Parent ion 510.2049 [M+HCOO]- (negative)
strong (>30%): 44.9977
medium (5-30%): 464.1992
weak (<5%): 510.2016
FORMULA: C26H28FN3O4
FRAGMENTS: 464.1992 C26H27FN3O4-
SMILES: Cc1ccc2c(c1)C(=O)N(CCCC(=O)N1CCC(C(=O)NCc3ccc(F)cc3)CC1)C2=O
INSTRUMENT: Orbitrap ID-X
COLLISION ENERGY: NCE 15
